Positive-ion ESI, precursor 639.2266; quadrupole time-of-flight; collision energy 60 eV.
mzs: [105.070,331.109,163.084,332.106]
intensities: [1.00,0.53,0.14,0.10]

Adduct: [2M+Na]+
Formula: C15H20N2O3S
Precursor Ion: C30H40N4NaO6S2+
Rdbe: 7
Smiles: c1(CS(=O)(=O)Cc2noc(C(C)(C)C)n2)ccccc1C
